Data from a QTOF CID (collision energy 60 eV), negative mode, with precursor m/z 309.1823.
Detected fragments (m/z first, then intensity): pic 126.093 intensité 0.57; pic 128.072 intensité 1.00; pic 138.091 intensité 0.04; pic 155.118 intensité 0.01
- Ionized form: [M-H]-
- Give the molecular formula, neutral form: C16H26N2O4
- SMILES: O=C(O)C1CCCN(C(=O)CCNC(=O)C2CCCCC2)C1
- Which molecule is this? 1-[3-(cyclohexylformamido)propanoyl]piperidine-3-carboxylic acid
